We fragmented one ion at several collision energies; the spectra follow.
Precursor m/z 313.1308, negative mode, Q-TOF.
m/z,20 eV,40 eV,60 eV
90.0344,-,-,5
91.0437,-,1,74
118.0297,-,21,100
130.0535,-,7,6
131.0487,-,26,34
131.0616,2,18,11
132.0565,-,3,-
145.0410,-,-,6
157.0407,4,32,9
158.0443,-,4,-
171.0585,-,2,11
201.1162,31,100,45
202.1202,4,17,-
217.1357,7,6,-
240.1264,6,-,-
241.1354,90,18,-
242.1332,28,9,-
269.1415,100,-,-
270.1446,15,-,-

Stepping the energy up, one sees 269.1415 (C15H17N4O-) lose its lead to 118.0297 (C7H4NO-).
Adduct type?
[M-H]-
What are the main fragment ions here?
269.1415 C15H17N4O-; 201.1162 C11H13N4-; 157.0407 C9H5N2O-; 118.0297 C7H4NO-; 91.0437 C6H5N-
Composition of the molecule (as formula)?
C16H18N4O3
SMILES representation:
C(=O)(CC(C)C1CC1)Nc1ccc(-n2cc(C(=O)O)nn2)cc1
Name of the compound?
1-[4-(3-cyclopropylbutanamido)phenyl]-1H-1,2,3-triazole-4-carboxylic acid
